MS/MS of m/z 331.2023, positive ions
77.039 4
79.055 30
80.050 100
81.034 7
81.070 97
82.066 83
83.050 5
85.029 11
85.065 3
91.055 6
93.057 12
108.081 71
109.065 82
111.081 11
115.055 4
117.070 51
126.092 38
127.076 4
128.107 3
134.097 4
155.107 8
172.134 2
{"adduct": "[M+H]+", "candidate_formulas": "C16H27FN2O4 (-1.4 ppm), C19H26N2O3 (+2.1 ppm), C17H31O4P (-2.9 ppm), C12H23FN8O2 (+6.7 ppm); 25 CHNOPSFCl formulas within 10 ppm", "formula": "C19H26N2O3", "precursor_ion": "C19H27N2O3+", "smiles": "CCOC1CC(NC(=O)NC2Cc3ccccc3C2)C12CCCO2", "name": "1-(2,3-dihydro-1H-inden-2-yl)-3-{3-ethoxy-5-oxaspiro[3.4]octan-1-yl}urea", "instrument": "Bruker timsTOF Pro 2", "collision_energy": "40 eV", "ccs": "275.9"}
